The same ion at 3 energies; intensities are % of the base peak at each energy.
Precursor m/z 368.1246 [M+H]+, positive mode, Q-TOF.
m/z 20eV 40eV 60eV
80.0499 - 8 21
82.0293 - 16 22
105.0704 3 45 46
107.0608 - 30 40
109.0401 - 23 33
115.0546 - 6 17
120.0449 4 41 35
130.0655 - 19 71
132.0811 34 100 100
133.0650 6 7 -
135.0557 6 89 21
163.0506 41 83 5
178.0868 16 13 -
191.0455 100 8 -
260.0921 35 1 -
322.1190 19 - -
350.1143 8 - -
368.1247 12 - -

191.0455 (C9H7N2O3+) rules the low-energy spectrum, and 132.0811 (C9H10N+) rules the high-energy one.
Identify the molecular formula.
C19H17N3O5
Report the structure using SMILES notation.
O=C(O)C1Cc2ccccc2CN1C(=O)CCc1nc(-c2ccoc2)no1
Compound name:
2-{3-[3-(furan-3-yl)-1,2,4-oxadiazol-5-yl]propanoyl}-1,2,3,4-tetrahydroisoquinoline-3-carboxylic acid
